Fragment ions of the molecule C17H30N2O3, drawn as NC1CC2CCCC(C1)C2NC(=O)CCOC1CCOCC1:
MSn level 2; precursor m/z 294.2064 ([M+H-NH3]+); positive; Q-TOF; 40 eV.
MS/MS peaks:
77.040 8
79.055 20
85.066 7
90.056 22
91.055 6
93.071 26
102.056 45
121.102 100
138.128 25
192.139 42
210.149 82
222.149 19
